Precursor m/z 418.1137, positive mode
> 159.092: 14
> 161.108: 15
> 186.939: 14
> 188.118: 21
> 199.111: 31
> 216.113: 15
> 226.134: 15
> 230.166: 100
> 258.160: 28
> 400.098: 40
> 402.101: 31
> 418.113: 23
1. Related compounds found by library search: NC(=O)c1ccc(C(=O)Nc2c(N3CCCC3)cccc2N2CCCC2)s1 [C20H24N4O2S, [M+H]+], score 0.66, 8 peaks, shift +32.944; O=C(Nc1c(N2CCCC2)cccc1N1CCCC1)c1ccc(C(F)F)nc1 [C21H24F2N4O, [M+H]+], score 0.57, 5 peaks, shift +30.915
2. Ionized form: [M+H]+
3. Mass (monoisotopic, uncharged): 417.1052
4. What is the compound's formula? C20H24BrN3O2
5. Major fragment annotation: 258.160 C15H20N3O+; 230.166 C14H20N3+; 216.113 C12H14N3O+; 188.118 C11H14N3+; 161.108 C10H13N2+
6. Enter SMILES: Cc1cc(Br)oc1C(=O)Nc1c(N2CCCC2)cccc1N1CCCC1
7. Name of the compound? N-[2,6-bis(pyrrolidin-1-yl)phenyl]-5-bromo-3-methylfuran-2-carboxamide
8. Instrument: Bruker timsTOF Pro 2
9. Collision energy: 40 eV
10. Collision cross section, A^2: 189.3
